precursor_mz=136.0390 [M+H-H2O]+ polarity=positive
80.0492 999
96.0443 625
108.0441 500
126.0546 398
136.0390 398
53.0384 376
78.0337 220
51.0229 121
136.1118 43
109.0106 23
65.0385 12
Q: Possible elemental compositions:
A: C5H9F2NS (-0.6 ppm), C7H7NO3 (-2.0 ppm)
Q: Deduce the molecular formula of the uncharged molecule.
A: C7H7NO3
Q: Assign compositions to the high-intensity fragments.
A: 108.0441 C6H6NO+, 96.0443 C5H6NO+, 80.0492 C5H6N+, 78.0337 C5H4N+
Q: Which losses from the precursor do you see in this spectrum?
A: CO (carbon monoxide) to 108.0441
Q: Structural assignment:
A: O=C(O)Cn1ccccc1=O
Q: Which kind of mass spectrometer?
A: Orbitrap ID-X, MSn scans merged into one pseudo-MS2
Q: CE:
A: merged NCE 20/30/40/60
